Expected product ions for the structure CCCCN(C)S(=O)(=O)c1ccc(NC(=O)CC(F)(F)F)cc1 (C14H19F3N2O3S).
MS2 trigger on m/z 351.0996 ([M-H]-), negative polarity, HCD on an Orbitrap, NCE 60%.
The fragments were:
# Mass,I(rel)
41.9980,100
63.9619,6
64.9697,18
65.9979,17
92.0500,52
107.0371,25
108.9902,22
117.0215,26
118.0293,13
133.0161,6
134.0240,7
147.0558,8
155.0039,16
181.9910,16
201.0400,29
211.0176,11
